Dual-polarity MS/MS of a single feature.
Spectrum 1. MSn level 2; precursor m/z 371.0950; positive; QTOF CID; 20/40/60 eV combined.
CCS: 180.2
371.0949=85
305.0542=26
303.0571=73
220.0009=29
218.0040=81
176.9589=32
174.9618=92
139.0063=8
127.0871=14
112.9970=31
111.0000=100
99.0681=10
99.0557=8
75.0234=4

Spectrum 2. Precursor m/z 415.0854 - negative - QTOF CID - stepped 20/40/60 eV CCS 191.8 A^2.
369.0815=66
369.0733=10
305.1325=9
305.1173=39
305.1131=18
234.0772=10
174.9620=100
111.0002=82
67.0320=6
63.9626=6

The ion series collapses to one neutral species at 370.0877 from 371.0950 as [M+H]+; 370.0872 from 415.0854 as [M+HCOO]-.
Question: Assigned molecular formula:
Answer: C15H19ClN4O3S
Question: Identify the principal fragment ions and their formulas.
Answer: from the [M+HCOO]- precursor, 369.0815 C15H18ClN4O3S-; 174.9620 C6H4ClO2S-; 111.0002 C6H4Cl-; 63.9626 O2S-
Question: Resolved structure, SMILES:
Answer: CN(CC(=O)NCCCn1ccnc1)S(=O)(=O)c1ccc(Cl)cc1
